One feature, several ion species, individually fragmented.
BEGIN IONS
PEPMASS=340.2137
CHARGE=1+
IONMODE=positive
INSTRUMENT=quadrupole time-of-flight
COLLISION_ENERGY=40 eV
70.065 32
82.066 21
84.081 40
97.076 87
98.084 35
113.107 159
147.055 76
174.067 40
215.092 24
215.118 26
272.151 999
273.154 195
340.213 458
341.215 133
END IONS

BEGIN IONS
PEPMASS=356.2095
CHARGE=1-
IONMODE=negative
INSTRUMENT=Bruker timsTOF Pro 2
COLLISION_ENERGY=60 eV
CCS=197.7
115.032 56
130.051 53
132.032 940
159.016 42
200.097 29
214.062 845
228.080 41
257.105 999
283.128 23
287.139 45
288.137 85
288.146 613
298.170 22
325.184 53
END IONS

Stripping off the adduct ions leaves 357.2170 from 340.2137 as [M+H-H2O]+; 357.2168 from 356.2095 as [M-H]-.
Question: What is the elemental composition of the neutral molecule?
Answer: C19H27N5O2
Question: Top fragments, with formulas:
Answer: from the [M+H-H2O]+ precursor, 272.151 C14H18N5O+, 174.067 C9H8N3O+, 147.055 C8H7N2O+, 113.107 C6H13N2+, 97.076 C5H9N2+
Question: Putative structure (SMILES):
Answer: CN1CCN(C(=O)c2ccc3c(c2)[nH]c(=O)n3C2CCCC2)C(CN)C1
